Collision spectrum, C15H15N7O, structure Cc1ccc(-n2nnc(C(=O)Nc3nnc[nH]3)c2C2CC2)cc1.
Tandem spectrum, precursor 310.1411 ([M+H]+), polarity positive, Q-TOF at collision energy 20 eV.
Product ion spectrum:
111.031 = 42; 144.081 = 34; 147.067 = 7; 155.073 = 8; 158.097 = 21; 170.097 = 70; 172.112 = 30; 175.062 = 16; 198.092 = 100; 225.103 = 7; 226.096 = 17; 238.098 = 5; 254.104 = 11; 254.140 = 7; 282.136 = 34; 310.142 = 26
